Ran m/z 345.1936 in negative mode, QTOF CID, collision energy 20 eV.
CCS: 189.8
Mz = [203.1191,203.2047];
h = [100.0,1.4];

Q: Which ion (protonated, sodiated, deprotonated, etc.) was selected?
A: [M-H]-
Q: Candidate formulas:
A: C18H26N4O3 (+1.1 ppm), C18H31FO3S (+8.9 ppm), C10H27FN6O6 (+9.4 ppm); 27 CHNOPSFCl formulas within 10 ppm
Q: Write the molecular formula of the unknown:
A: C18H26N4O3
Q: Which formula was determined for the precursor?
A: C18H25N4O3-
Q: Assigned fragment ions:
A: 203.1191 C12H15N2O-
Q: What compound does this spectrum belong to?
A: N1-[(1S)-1-(dimethylcarbamoyl)ethyl]-N4-phenylpiperidine-1,4-dicarboxamide
Q: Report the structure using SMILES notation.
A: CC(NC(=O)N1CCC(C(=O)Nc2ccccc2)CC1)C(=O)N(C)C
